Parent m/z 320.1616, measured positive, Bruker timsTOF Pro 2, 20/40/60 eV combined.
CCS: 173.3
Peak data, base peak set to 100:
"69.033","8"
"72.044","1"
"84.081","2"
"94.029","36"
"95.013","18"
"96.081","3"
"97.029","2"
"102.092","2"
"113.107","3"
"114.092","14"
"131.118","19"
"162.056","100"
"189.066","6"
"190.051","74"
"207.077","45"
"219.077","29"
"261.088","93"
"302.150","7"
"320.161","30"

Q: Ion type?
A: [M+H]+
Q: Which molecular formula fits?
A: C16H21N3O4
Q: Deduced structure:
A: CCCNC(=O)CCNC(=O)Cc1nc(-c2ccco2)oc1C
Q: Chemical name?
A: 3-{2-[2-(furan-2-yl)-5-methyl-1,3-oxazol-4-yl]acetamido}-N-propylpropanamide
